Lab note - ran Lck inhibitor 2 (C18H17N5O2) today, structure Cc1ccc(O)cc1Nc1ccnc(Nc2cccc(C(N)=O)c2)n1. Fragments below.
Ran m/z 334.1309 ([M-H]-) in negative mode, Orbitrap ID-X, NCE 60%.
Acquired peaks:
+++ (30-100%) | 120.0451 [C7H6NO-],122.0607 [C7H8NO-]
++ (5-30%) | 41.9982 [CNO-],65.0141
